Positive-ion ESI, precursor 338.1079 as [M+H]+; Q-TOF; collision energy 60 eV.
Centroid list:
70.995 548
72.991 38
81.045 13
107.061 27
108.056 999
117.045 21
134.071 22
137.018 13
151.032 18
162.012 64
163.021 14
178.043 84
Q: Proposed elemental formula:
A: C17H15N5OS
Q: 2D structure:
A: n1c(Cn2cnc3ccc(C)cc3c2=O)csc1-c1cnn(C)c1
